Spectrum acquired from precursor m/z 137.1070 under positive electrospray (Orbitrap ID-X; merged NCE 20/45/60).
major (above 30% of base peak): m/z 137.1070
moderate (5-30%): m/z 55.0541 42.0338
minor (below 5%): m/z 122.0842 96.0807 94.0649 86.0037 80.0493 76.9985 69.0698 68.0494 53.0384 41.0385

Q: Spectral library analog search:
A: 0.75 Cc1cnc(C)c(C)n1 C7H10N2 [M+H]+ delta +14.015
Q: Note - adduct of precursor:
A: [M+H]+
Q: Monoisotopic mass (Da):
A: 136.1000
Q: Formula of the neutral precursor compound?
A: C8H12N2
Q: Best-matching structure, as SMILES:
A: Cc1nc(C)c(C)nc1C
Q: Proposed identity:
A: 2,3,5,6-Tetramethylpyrazine
Q: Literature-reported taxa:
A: Ephedra sinica, Ligusticum striatum, Ligusticum sinense
